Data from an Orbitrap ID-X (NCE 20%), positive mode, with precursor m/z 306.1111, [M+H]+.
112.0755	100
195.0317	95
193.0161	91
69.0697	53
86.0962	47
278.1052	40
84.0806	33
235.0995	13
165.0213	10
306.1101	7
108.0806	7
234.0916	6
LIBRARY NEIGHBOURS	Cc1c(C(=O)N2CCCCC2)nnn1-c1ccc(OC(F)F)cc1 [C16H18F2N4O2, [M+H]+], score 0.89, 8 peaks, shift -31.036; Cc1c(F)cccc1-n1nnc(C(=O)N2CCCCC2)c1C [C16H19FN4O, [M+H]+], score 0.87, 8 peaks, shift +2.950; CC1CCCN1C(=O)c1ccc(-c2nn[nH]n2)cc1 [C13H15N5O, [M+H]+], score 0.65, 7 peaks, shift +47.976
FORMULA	C14H16ClN5O
DIAGNOSTIC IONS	84.0806 = tetrahydropyridinium (piperidine type)
SMILES	Nc1c(C(=O)N2CCCCC2)nnn1-c1cccc(Cl)c1
NAME	1-(3-chlorophenyl)-4-(1-piperidinylcarbonyl)-1H-1,2,3-triazol-5-ylamine
